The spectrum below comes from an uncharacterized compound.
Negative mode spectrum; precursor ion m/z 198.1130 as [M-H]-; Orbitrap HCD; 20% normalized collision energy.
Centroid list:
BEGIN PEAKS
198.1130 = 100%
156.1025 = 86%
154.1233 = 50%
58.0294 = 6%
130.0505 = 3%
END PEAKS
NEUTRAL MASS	199.1208
PRECURSOR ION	C10H16NO3-
FRAGMENTS	156.1025 C8H14NO2-; 154.1233 C9H16NO-; 58.0294 C2H4NO-
NEUTRAL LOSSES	C2H2O (ketene) to 156.1025, CO2 (carbon dioxide) to 154.1233
FORMULA	C10H17NO3
RDBE	3
CLASS	Organic acids and derivatives > Carboxylic acids and derivatives
GROUPS	carboxylic acid; amide
NAME	1-acetamido-4-methylcyclohexane-1-carboxylic acid
SMILES	CC(=O)NC1(C(=O)O)CCC(C)CC1
